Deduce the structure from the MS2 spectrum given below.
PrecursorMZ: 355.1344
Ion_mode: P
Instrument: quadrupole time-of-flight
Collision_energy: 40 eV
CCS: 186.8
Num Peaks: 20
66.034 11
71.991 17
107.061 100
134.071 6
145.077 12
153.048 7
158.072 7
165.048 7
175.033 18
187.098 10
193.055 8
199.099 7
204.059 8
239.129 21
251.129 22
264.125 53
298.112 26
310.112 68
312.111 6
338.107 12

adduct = [M+H]+
formula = C17H18N6OS
groups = amide; benzene ring; pyrimidine
name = 2-{3-[(2,6-dimethylpyrimidin-4-yl)sulfanyl]-5-(3-methylphenyl)-4H-1,2,4-triazol-4-yl}acetamide
smiles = Cc1cccc(-c2nnc(Sc3cc(C)nc(C)n3)n2CC(N)=O)c1
